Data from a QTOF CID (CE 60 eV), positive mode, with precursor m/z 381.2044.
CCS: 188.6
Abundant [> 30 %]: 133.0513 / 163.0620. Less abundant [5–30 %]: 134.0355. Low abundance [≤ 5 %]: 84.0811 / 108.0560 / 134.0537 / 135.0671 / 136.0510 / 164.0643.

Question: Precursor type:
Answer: [M+H]+
Question: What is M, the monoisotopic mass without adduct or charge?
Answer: 380.1961
Question: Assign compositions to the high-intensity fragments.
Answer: 163.0620 C7H7N4O+, 134.0355 C6H4N3O+, 133.0513 C6H5N4+
Question: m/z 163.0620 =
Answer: C7H7N4O+
Question: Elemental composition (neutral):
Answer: C20H24N6O2
Question: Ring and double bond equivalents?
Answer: 12
Question: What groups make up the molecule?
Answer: amide; aniline nitrogen; benzene ring; piperidine; pyrazole; pyrimidine
Question: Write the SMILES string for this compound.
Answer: Cc1cccc(NC2CCN(C(=O)Cn3cnc4c(cnn4C)c3=O)CC2)c1
